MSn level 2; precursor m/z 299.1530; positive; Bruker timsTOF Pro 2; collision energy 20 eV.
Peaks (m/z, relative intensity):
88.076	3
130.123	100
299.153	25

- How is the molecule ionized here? [M+H]+
- Monoisotopic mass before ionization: 298.1448
- State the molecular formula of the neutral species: C15H23ClN2O2
- Which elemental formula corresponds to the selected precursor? C15H24ClN2O2+
- SMILES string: CC(C)N(CCC(=O)Nc1ccccc1Cl)CC(C)O
